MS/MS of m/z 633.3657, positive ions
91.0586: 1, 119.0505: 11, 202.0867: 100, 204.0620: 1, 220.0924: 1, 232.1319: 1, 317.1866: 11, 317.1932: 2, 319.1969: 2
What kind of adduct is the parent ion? [2M+H]+. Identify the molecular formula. C18H24N2O3. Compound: 1-{[3-(2-methyl-1,4-oxazepane-4-carbonyl)phenyl]methyl}pyrrolidin-2-one. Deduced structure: CC1CN(C(=O)c2cccc(CN3CCCC3=O)c2)CCCO1. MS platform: Bruker timsTOF Pro 2. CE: 60 eV. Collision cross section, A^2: 241.1.
